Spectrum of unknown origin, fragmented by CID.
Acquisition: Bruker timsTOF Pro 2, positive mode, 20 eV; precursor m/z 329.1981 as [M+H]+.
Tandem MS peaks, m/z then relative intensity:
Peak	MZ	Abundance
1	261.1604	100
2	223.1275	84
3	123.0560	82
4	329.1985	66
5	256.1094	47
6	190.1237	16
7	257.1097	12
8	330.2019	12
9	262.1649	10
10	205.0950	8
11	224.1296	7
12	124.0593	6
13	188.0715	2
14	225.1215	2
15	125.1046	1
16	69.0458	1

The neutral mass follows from [M+H]+ as 329.1981 - 1.0073 = 328.1908 Da.
Formula: C18H24N4O2, +2.7 ppm, RDBE 9 (one of 29 candidates at 10 ppm).
Fragment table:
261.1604 C15H21N2O2+, loss of C3H4N2
256.1094 C14H14N3O2+, loss of C4H11N
190.1237 C12H16NO+, loss of C6H9N3O
123.0560 C6H7N2O+, loss of C12H18N2O
Product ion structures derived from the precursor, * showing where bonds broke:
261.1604 *CCC(=O)NCc1ccc(C(=O)NC(C)CC)cc1
256.1094 *C(=O)c1ccc(CNC(=O)CCn2cccn2)cc1
190.1237 *Cc1ccc(C(=O)NC(C)CC)cc1
123.0560 *C(=O)CCn1cccn1
The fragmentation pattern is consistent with CCC(C)NC(=O)c1ccc(CNC(=O)CCn2cccn2)cc1, formula C18H24N4O2.
